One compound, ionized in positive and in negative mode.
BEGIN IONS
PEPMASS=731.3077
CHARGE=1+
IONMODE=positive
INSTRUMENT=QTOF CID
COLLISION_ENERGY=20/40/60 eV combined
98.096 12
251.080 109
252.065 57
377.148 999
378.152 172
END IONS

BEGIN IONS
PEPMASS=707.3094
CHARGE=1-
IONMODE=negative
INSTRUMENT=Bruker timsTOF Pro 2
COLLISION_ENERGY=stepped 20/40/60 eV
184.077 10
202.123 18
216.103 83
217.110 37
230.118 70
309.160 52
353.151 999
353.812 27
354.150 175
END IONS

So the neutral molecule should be 354.1592 from 731.3077 as [2M+Na]+, 354.1583 from 707.3094 as [2M-H]-.
Formula:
C20H22N2O4
Top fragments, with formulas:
from the [2M-H]- precursor, 353.151 C20H21N2O4-; 309.160 C19H21N2O2-; 230.118 C14H16NO2-; 216.103 C13H14NO2-
Annotation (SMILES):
O=C(NC1(C(=O)O)CCCCC1)c1cccc(OCc2cccnc2)c1
